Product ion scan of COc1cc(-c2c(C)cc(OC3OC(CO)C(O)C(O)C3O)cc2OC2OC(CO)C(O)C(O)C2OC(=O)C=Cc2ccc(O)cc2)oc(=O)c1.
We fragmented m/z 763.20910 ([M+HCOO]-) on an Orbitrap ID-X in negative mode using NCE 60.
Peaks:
247.06014, 100; 203.07042, 87; 188.04697, 74; 145.02870, 67; 171.04428, 54; 119.04955, 22; 215.03403, 21; 123.04449, 20; 205.04973, 15; 179.07053, 12; 163.03925, 11; 117.03394, 11
